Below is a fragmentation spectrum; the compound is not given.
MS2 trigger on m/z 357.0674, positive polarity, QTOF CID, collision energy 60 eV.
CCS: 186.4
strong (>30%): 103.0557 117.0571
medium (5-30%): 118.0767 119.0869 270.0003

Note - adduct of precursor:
[M+K]+
Composition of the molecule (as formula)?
C16H18N2O3S
Give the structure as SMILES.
CC(C)c1nc(C(=O)NCC(C(=O)O)c2ccccc2)cs1
